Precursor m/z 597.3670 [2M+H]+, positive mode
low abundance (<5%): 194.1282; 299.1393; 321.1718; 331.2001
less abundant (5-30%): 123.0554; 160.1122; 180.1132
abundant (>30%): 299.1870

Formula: C17H22N4O
Precursor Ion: C34H45N8O2+
Fragments: 299.1870 C17H23N4O+, 180.1132 C9H14N3O+, 160.1122 C11H14N+, 123.0554 C6H7N2O+
Groups: amide, aniline nitrogen, benzene ring, pyrazole
Smiles: CCn1cc(C(=O)N2Cc3ccccc3N(C)CC2C)cn1
Instrument: Bruker timsTOF Pro 2
Collision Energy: 20/40/60 eV combined
Ccs: 239.4
